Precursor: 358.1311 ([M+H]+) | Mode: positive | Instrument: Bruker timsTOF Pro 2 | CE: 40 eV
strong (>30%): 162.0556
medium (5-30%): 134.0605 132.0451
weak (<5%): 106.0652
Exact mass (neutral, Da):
357.1244
Candidate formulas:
C19H20ClN3O2 (-1.6 ppm), C15H15F4N5O (+7.1 ppm), C17H21F2NO3S (+7.8 ppm); 71 CHNOPSFCl formulas within 10 ppm
Neutral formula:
C19H20ClN3O2
Number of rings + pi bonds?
11
Structure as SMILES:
O=C1COc2ccc(CN3CCN(c4ccc(Cl)cc4)CC3)cc2N1
